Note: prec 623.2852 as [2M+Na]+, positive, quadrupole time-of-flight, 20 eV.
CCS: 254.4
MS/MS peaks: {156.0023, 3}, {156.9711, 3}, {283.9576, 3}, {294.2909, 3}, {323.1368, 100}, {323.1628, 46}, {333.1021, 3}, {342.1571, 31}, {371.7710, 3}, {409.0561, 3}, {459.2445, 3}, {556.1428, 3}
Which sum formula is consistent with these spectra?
C17H20N2O3
Which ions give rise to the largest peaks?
323.1368 C17H20N2NaO3+
